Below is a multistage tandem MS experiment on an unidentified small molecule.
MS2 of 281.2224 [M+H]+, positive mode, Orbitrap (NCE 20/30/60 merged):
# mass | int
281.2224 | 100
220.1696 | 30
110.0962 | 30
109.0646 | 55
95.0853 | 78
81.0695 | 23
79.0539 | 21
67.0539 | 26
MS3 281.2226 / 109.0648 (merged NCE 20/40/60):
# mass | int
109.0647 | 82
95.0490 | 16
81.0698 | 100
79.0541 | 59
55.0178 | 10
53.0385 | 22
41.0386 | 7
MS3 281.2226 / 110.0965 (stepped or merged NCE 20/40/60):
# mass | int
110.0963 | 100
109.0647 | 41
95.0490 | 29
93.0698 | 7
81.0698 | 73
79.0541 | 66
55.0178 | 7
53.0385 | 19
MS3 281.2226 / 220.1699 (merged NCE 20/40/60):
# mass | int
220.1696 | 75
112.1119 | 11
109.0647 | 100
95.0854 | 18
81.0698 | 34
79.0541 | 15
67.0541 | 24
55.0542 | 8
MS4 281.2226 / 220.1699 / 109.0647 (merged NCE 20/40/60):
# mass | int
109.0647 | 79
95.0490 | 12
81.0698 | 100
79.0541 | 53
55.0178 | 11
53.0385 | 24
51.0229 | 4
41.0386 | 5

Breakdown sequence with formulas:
C16H29N2O2+, minus C9H20N2O gives C7H9O+
C16H29N2O2+, minus C9H17NO2 gives C7H12N+
C16H29N2O2+, minus C2H7NO gives C14H22NO+, minus C7H13N gives C7H9O+
- Best-fit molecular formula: C16H28N2O2
- Resolved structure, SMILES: COC1CCC(CNC(=O)C2NCC23CCCC3)CC1
